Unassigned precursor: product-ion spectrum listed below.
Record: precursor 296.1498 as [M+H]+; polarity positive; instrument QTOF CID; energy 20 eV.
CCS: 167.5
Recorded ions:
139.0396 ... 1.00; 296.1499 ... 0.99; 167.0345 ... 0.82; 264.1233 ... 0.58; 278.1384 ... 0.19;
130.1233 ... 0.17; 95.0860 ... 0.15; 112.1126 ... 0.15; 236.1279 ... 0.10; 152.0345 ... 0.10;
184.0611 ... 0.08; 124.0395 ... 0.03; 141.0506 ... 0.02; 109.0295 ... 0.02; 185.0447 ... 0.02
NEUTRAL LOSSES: H2O (water) to 278.1384, CH4O (methanol) to 264.1233
FORMULA: C15H21NO5
RDBE: 6
GROUPS: ester; amide; alcohol; methoxy; furan
SMILES: COC(=O)Cc1occc1C(=O)NC1CCCCC1CO
